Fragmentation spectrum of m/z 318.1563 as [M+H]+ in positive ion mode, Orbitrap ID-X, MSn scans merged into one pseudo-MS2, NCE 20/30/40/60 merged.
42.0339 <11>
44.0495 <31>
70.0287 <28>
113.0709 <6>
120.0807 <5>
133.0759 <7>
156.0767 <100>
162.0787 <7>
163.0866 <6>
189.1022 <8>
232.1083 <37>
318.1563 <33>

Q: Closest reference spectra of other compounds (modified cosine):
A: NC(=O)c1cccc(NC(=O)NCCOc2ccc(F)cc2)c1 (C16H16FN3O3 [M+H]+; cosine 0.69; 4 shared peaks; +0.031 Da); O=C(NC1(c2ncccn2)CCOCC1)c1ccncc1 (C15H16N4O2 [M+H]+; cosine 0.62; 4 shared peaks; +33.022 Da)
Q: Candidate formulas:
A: C15H19N5O3 (+0.7 ppm), C13H24N3O4P (-4.5 ppm), C14H23NO7 (+5.0 ppm); 17 CHNOPSFCl formulas within 5 ppm
Q: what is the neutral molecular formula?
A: C15H19N5O3
Q: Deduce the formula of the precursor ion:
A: C15H20N5O3+
Q: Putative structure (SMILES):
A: c1(C)c(-c2ccco2)c(C)nn1CCNC(=O)N1CCNC1=O
